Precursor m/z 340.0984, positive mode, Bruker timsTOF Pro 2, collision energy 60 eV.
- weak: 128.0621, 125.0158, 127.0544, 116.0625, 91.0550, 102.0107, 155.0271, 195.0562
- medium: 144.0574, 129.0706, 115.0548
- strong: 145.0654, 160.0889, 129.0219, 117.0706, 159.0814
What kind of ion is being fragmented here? [M+H]+
Neutral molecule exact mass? 339.0905
Deduce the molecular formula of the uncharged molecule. C16H19Cl2N3O
What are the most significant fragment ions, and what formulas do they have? 145.0654 C10H9O+, 129.0219 C5H6ClN2+, 117.0706 C9H9+
Best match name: 8-chloro-N-[(4-chloro-1-methyl-1H-pyrazol-3-yl)methyl]-7-methoxy-1,2,3,4-tetrahydronaphthalen-1-amine
SMILES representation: c1(CNC2CCCc3ccc(OC)c(Cl)c32)nn(C)cc1Cl
